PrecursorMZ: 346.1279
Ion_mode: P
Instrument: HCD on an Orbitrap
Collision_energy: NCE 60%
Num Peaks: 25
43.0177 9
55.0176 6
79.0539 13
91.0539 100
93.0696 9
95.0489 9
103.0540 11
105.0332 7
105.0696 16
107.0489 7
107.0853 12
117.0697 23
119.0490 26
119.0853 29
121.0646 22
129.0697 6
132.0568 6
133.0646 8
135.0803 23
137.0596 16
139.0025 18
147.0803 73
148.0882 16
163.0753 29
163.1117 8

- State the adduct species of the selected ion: [M+H]+
- What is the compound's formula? C18H19NO6
- Resolved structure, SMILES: CCOc1cc2c(cc1CNC(=O)c1ccc(C(=O)O)o1)OC(C)C2
- Which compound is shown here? 5-{[(5-ethoxy-2-methyl-2,3-dihydro-1-benzofuran-6-yl)methyl]carbamoyl}furan-2-carboxylic acid
